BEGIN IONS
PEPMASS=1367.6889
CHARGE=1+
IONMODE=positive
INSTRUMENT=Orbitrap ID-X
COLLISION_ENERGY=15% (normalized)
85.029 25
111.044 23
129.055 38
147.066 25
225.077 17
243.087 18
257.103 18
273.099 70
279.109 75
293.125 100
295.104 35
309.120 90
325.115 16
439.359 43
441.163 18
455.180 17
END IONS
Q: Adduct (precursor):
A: [M+H]+
Q: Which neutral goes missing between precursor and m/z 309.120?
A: C53H86O21
Q: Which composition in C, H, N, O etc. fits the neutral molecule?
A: C65H106O30
Q: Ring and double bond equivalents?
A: 13
Q: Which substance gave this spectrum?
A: Raddeanoside R8
Q: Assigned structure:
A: O1C(C)C(O)C(O)C(O)C1OC1C(CO)OC(OCC2OC(OC(=O)C34CCC(C)(C)CC3C3=CCC5C6(C)CCC(OC7OCC(O)C(O)C7OC7OC(CO)C(O)C(O)C7OC7OC(C)C(O)C(O)C7O)C(C)(C)C6CCC5(C)C3(C)CC4)C(O)C(O)C2O)C(O)C1O
